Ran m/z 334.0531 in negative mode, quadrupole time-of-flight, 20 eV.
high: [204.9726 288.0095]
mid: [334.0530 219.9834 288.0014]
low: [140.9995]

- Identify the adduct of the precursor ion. [M-H]-
- Formula: C13H18ClNO5S
- Resolved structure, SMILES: CCOC(=O)CCCNS(=O)(=O)c1ccc(OC)c(Cl)c1
